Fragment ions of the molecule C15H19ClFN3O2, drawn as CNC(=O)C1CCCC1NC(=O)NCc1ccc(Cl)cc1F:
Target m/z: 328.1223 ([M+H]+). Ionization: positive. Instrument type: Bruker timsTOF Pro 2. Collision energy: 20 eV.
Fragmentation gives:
169.098 (100, C8H13N2O2+), 143.119 (35, C7H15N2O+), 143.007 (31, C7H5ClF+), 160.033 (22, C7H8ClFN+), 297.082 (18, C14H15ClFN2O2+), 112.077 (11, C6H10NO+), 138.055 (3, C7H8NO2+), 126.092 (3, C7H12NO+), 95.051 (2)
Ion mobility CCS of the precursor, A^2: 247.2
